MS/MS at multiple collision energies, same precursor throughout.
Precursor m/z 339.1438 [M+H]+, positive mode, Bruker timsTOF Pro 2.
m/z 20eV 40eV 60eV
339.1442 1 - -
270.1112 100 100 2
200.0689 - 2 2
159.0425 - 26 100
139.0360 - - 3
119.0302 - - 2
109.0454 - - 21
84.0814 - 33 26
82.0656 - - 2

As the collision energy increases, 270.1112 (C14H15F3NO+) gives way to 159.0425 (C8H6F3+) as the dominant ion.
1. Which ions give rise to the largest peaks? 270.1112 C14H15F3NO+, 159.0425 C8H6F3+, 84.0814 C5H10N+
2. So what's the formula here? C16H17F3N4O
3. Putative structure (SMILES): O=C(Cc1ccc(C(F)(F)F)cc1)N1CCCC1Cn1ccnn1
